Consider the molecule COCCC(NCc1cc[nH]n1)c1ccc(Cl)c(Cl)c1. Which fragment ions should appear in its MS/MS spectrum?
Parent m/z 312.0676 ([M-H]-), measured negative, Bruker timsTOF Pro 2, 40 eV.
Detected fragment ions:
# peak_mz | Abundance | annotation
81.046 | 100 | C4H5N2-
92.026 | 28 | 
107.061 | 12 | C6H7N2-
132.056 | 2 | C7H6N3-
134.074 | 5 | 
180.057 | 9 | C11H6N3-
Ion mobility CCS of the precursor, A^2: 174.0
